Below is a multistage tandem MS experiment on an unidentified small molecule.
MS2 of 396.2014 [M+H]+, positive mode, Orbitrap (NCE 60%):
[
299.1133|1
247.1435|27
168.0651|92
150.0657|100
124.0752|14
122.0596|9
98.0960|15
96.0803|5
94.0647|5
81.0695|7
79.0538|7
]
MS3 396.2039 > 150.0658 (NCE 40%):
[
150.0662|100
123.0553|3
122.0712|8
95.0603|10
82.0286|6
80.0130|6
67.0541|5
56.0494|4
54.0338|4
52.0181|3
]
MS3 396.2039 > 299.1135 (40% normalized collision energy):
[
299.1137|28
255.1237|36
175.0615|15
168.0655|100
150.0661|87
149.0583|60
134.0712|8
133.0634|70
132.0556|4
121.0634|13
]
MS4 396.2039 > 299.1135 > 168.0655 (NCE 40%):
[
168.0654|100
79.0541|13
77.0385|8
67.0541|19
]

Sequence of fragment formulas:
C21H26N5O3+ -(C14H18N2O2)-> C7H8N3O+
Formula: C21H25N5O3
Smiles: Cc1cn2nc(OCC3CCN(C(=O)c4noc5c4CCCC5)CC3)ccc2n1
